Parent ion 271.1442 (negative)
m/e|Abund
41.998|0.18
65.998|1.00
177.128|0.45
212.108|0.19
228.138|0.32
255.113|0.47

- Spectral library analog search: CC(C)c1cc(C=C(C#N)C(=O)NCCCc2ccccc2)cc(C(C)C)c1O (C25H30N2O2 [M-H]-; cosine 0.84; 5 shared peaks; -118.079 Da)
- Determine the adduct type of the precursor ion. [M-H]-
- Give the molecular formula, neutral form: C16H20N2O2
- Candidate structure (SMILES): CC(C)c1cc(C=C(C#N)C(N)=O)cc(C(C)C)c1O
- Instrument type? Orbitrap ID-X
- Collision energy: 60% (normalized)
